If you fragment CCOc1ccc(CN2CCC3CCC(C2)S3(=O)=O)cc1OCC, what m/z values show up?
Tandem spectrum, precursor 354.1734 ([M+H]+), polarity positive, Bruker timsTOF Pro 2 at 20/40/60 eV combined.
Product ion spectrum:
m/z | 179.1076 | 123.0443 | 151.0759 | 105.0337 | 77.0388
RelativeIntensity | 100 | 89 | 45 | 4 | 3
annotation | C11H15O2+ | - | C9H11O2+ | C7H5O+ | C6H5+
